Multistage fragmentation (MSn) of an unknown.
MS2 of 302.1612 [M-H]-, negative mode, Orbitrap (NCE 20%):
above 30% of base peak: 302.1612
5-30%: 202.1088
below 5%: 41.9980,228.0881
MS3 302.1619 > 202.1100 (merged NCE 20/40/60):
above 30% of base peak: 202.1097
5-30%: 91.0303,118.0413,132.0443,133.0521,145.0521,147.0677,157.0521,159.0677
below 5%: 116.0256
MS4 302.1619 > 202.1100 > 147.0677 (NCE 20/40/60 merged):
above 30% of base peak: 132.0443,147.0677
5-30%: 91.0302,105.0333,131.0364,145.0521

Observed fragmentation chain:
C15H20N5O2- -(C5H8O2)-> C10H12N5- -(C3H5N)-> C7H7N4-
Which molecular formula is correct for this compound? C15H21N5O2. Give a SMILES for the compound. CC(C)(C)OC(=O)N1CCN(c2ncnc3cc[nH]c23)CC1.
